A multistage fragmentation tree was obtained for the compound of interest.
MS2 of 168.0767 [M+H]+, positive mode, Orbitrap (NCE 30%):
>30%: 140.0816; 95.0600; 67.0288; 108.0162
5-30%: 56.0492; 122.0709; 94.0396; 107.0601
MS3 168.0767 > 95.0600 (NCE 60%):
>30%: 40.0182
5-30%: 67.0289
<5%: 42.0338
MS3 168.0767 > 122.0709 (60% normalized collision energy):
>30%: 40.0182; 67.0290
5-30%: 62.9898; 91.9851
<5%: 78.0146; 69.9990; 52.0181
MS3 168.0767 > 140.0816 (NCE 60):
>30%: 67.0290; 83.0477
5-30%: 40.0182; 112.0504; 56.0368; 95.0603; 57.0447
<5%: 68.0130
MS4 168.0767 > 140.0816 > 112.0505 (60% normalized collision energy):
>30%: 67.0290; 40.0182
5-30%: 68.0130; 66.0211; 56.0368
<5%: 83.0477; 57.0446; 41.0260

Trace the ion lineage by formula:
C7H10N3O2+ -(CH2O2)-> C6H8N3+
C7H10N3O2+ -(CO)-> C6H10N3O+ -(C2H4)-> C4H6N3O+
Formula: C7H9N3O2
Smiles: c1(NCC)cncc(C(=O)O)n1
Name: 6-(ethylamino)pyrazine-2-carboxylic acid
